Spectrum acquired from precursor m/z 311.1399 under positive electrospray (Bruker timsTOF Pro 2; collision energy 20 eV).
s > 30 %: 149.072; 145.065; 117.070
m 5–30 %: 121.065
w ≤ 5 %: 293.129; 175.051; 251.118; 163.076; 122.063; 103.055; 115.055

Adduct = [M+H]+
Formula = C18H18N2O3
Smiles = c1(O)ccc(-c2noc(CC(O)Cc3ccccc3)n2)cc1C
